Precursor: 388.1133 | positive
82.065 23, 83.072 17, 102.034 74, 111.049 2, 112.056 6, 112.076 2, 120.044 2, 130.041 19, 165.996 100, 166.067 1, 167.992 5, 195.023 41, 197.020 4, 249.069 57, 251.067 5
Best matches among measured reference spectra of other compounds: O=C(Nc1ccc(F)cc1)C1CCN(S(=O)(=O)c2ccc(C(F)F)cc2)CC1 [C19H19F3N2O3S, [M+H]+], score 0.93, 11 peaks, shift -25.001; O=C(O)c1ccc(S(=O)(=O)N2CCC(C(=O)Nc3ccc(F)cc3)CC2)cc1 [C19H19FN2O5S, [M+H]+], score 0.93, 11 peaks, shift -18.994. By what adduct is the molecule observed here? [M+H]+. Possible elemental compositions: C13H17F4N3O6 (+1.7 ppm), C19H18FN3O3S (+1.9 ppm), C10H21F4N3O6S (-7.0 ppm), C24H18ClNO2 (+8.8 ppm); 140 CHNOPSFCl formulas within 10 ppm. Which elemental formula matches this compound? C19H18FN3O3S. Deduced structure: N#Cc1ccc(S(=O)(=O)N2CCC(C(=O)Nc3ccc(F)cc3)CC2)cc1. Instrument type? Bruker timsTOF Pro 2. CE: 40 eV. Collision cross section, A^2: 191.4.
